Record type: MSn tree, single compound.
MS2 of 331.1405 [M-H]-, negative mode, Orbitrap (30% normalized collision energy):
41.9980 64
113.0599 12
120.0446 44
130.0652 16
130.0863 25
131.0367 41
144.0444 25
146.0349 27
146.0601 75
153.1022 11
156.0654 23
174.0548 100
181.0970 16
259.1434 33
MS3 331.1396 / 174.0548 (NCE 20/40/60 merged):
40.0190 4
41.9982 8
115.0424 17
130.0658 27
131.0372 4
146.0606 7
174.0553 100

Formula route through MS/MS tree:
C16H19N4O4-, minus C8H13O3 gives C8H6N4O-
Neutral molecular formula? C16H20N4O4
SMILES: O=c1c2ccccc2nnn1C(C)C(=O)NC(C(=O)O)C(C)CC
What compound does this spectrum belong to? EiM07-17605
